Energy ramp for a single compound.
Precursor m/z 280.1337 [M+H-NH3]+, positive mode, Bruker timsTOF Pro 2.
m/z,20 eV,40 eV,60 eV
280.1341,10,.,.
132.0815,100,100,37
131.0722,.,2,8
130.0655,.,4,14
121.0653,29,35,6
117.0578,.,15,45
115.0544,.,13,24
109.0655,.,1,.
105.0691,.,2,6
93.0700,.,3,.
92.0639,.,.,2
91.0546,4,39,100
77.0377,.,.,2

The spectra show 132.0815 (C9H10N+) as the strongest signal at low energy, with 91.0546 (C7H7+) taking its place at high energy.
fragments: 132.0815 C9H10N+, 130.0655 C9H8N+, 121.0653 C8H9O+, 117.0578 C8H7N+, 115.0544 C9H7+, 91.0546 C7H7+
formula: C18H20N2O2
smiles: COc1ccccc1CC(=O)NC1Cc2ccccc2C1N
